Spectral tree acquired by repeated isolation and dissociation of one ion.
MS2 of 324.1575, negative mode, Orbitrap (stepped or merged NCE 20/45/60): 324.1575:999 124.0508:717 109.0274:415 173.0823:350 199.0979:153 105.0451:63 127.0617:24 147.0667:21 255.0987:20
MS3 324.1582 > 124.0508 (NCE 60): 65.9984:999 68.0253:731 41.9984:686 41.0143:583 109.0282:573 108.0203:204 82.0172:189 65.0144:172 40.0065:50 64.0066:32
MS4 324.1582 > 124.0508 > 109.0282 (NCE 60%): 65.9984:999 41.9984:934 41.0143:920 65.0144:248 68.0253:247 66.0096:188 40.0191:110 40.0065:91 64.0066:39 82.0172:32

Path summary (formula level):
C16H18N7O- -(C11H12N4)-> C5H6N3O- -(CH3)-> C4H3N3O-
Adduct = [M-H]-
Formula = C16H19N7O
Smiles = COc1cc(N2CCN(c3ncnc4cc(C)[nH]c34)CC2)ncn1
Name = 4-methoxy-6-(4-{6-methyl-5H-pyrrolo[3,2-d]pyrimidin-4-yl}piperazin-1-yl)pyrimidine
